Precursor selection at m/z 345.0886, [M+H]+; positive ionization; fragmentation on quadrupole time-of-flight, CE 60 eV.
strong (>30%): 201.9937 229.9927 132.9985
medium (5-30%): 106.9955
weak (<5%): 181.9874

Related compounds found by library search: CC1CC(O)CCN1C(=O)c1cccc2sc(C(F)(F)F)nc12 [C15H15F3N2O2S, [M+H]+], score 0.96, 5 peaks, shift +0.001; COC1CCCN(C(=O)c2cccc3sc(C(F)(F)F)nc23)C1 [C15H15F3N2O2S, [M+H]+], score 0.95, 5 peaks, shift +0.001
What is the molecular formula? C15H15F3N2O2S
Annotated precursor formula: C15H16F3N2O2S+
Note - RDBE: 8
Deduced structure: O=C(c1cccc2sc(C(F)(F)F)nc12)N1CCC(CCO)C1
